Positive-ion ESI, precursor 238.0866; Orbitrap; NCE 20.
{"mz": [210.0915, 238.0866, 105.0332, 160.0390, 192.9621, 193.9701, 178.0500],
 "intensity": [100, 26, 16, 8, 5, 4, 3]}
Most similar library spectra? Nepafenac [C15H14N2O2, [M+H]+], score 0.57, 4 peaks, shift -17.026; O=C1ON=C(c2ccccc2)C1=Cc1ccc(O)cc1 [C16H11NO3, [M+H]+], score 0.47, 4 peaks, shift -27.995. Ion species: [M+H-H2O]+. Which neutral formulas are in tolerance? C7H15ClFN5O2 (+0.2 ppm), C15H13NO3 (+1.4 ppm), C10H16F3NOS (-2.3 ppm), C9H19Cl2N3O (-2.5 ppm), C7H17N3O5S (+3.9 ppm); 11 CHNOPSFCl formulas within 5 ppm. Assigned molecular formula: C15H13NO3. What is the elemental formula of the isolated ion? C15H12NO2+. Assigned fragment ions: 210.0915 C14H12NO+; 160.0390 C9H6NO2+; 105.0332 C7H5O+. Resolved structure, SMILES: O=C(c1ccccc1)c1cccc(CC(=O)O)c1N. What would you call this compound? Amfenac.
